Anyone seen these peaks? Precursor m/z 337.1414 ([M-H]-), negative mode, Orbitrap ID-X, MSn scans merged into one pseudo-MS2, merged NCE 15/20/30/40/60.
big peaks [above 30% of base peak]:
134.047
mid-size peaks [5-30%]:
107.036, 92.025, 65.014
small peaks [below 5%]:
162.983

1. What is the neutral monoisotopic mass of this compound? 338.1491
2. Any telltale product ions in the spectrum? 134.047 = deprotonated adenine
3. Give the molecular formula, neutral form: C17H18N6O2
4. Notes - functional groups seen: amide; benzene ring; imidazole; pyrimidine
5. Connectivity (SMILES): n1cn(CCC(=O)NC2COc3ccccc3C2)c2ncnc(N)c12
6. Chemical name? 3-(6-amino-9H-purin-9-yl)-N-(3,4-dihydro-2H-1-benzopyran-3-yl)propanamide
